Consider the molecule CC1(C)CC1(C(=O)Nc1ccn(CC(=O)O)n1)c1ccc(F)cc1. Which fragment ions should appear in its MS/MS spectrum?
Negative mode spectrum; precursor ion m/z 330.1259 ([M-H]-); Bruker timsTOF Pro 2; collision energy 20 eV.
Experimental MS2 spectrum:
| m/z | rel. int. | ion |
|---|---|---|
| 330.127 | 480 | C17H17FN3O3- |
| 286.137 | 171 | C16H17FN3O- |
| 266.130 | 165 | C16H16N3O- |
| 206.099 | 999 | C12H13FNO- |
| 108.021 | 189 |  |
